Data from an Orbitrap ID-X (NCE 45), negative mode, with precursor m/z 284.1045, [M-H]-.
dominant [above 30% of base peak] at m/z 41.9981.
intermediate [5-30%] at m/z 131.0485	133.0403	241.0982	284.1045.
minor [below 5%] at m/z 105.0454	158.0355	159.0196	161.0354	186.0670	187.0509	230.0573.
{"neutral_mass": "285.1113", "precursor_ion": "C15H14N3O3-", "fragments": "133.0403 C7H5N2O-; 131.0485 C7H5N3-; 41.9981 CNO-", "diagnostic_ions": "41.9981 = cyanate", "formula": "C15H15N3O3", "rdbe": "10", "groups": "amide; benzene ring", "smiles": "O=C(Nc1ccc(-c2noc(=O)[nH]2)cc1)C1CC=CCC1"}
